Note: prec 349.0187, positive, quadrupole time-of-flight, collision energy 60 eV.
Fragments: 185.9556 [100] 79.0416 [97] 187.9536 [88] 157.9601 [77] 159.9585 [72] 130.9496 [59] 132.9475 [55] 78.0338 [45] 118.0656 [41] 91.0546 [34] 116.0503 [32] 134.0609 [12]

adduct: [M+H]+
formula: C15H13BrN2O3
smiles: Cn1cc(Br)cc1C(=O)N1CC(C(=O)O)c2ccccc21
